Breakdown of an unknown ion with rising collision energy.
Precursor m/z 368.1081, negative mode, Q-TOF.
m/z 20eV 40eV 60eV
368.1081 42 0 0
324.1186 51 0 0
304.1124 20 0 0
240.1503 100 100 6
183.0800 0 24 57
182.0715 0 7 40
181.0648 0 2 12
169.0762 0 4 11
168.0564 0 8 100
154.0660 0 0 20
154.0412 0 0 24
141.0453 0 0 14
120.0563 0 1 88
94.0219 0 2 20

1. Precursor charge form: [M-H]-
2. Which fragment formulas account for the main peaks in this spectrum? 324.1186 C15H19FN3O2S-; 304.1124 C15H18N3O2S-; 120.0563 C6H6N3-; 94.0219 C6H3F-
3. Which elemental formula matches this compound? C16H20FN3O4S
4. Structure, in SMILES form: CCc1c(NS(=O)(=O)c2ccc(C(=O)O)cc2F)cnn1CC(C)C
